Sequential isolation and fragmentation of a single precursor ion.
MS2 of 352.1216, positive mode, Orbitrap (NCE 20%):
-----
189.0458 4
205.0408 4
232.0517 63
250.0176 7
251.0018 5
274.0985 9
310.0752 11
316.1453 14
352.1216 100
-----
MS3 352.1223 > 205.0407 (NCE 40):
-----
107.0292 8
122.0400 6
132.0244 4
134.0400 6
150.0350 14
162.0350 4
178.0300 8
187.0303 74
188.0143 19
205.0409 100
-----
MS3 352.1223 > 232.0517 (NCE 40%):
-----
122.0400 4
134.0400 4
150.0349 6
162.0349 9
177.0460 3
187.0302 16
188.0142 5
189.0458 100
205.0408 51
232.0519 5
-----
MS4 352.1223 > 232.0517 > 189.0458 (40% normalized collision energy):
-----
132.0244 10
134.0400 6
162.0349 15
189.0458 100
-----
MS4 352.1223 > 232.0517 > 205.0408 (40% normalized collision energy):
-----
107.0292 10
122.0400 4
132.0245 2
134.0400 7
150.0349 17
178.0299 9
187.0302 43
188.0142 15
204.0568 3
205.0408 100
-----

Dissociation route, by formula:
C17H20ClFN3O2+ -(C6H13Cl)-> C11H7FN3O2+ -(CHNO)-> C10H6FN2O+
C17H20ClFN3O2+ -(C6H13Cl)-> C11H7FN3O2+ -(CHN)-> C10H6FN2O2+
Which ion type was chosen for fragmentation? [M+H]+. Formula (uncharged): C17H19ClFN3O2. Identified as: 2-((4-Chloropyrimidin-5-yl)oxy)-5-fluoro-N,N-diisopropylbenzamide. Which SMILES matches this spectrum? CC(C)N(C(=O)c1cc(F)ccc1Oc1cncnc1Cl)C(C)C.
